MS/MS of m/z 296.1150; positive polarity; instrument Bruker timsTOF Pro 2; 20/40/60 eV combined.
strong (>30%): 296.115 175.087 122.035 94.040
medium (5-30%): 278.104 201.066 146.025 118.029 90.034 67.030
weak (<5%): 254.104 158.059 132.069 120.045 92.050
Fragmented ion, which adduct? [M+H]+
State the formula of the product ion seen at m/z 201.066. C11H9N2O2+
Neutral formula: C15H13N5O2
Structure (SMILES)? Cc1cnc(-c2cccc(NC(=O)c3nccnc3N)c2)o1
